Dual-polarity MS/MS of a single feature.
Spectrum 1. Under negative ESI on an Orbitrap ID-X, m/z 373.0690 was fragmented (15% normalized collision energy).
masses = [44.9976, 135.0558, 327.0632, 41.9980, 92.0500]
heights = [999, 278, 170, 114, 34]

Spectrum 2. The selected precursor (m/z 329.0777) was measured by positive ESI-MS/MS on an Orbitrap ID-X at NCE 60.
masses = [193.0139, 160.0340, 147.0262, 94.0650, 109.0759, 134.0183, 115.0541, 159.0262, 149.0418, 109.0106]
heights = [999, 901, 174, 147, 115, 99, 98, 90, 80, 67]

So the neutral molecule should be 328.0708 from 373.0690 as [M+HCOO]-, 328.0704 from 329.0777 as [M+H]+.
formula: C17H16N2OS2
fragments: from the [M+HCOO]- precursor, 327.0632 C17H15N2OS2-, 135.0558 C7H7N2O-, 92.0500 C6H6N-, 41.9980 CNO-
name: 3-(2-{[2,2'-bithiophene]-5-yl}ethyl)-1-phenylurea
smiles: O=C(NCCc1ccc(-c2cccs2)s1)Nc1ccccc1
